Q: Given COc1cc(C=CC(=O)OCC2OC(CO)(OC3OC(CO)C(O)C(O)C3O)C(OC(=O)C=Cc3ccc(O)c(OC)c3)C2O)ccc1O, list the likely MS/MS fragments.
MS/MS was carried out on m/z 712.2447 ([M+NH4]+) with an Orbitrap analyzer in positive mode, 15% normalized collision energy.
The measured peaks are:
177.0550 / 47 [C10H9O3+]
259.0977 / 2
303.0870 / 47 [C16H15O6+]
339.1076 / 5 [C16H19O8+]
515.1550 / 100 [C26H27O11+]
